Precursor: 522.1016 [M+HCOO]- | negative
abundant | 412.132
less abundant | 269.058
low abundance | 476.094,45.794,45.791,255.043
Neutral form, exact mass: 477.1028. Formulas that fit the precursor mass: C27H21F2NOS2 (+0.3 ppm), C21H23N3O6S2 (+1.2 ppm), C18H27ClF3NO4S2 (+2.5 ppm), C31H21Cl2N (-3.6 ppm); 186 CHNOPSFCl formulas within 5 ppm. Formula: C21H23N3O6S2. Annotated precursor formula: C22H24N3O8S2-. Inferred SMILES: COc1ccc(N2C(=O)C(C)CS2(=O)=O)cc1S(=O)(=O)NCCc1c[nH]c2ccccc12. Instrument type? Orbitrap ID-X. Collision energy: NCE 20.
